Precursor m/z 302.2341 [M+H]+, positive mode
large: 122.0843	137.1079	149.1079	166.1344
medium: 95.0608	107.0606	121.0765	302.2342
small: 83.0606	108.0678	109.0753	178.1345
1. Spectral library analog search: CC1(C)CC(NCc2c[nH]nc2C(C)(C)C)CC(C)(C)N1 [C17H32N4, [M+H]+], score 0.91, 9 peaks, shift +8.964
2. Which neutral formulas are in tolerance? C17H27N5 (+0.6 ppm), C16H31NO4 (+5.0 ppm), C16H32ClN3 (-5.5 ppm); 5 CHNOPSFCl formulas within 10 ppm
3. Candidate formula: C17H27N5
4. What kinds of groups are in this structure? secondary amine; imidazole; pyrazole
5. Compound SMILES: CC(C)(C)c1n[nH]cc1CNCCc1cn2c(n1)CCCC2
6. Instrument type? Bruker timsTOF Pro 2
7. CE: 20/40/60 eV combined
8. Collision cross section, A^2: 177.5
